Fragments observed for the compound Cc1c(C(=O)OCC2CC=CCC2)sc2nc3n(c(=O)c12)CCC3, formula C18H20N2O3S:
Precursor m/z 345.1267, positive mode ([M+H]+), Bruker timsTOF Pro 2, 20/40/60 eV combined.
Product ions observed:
>30% | 251.049 / 345.128
5-30% | 207.059 / 253.047
<5% | 140.017 / 205.044 / 184.007 / 196.007 / 152.017
